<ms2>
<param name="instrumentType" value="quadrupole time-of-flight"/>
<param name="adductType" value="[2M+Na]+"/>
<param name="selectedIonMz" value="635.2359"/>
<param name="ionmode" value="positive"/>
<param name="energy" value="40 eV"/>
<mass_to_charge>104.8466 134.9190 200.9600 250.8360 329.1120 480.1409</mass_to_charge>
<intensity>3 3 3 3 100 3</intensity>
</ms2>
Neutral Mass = 306.1247
Formula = C15H19ClN4O
